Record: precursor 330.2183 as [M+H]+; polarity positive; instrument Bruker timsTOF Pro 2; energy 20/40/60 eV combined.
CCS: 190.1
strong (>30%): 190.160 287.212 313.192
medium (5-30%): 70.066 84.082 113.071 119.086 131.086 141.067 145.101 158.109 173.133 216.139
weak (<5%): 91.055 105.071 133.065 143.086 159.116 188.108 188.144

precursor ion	C19H28N3O2+
fragments	313.192 C19H25N2O2+; 287.212 C18H27N2O+; 190.160 C13H20N+
neutral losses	H3N (ammonia) to 313.192, CHNO (isocyanic acid) to 287.212
formula	C19H27N3O2
smiles	C1(c2cc(C)cc(C)c2)CCN(C(=O)C2CCCN2C(N)=O)CC1
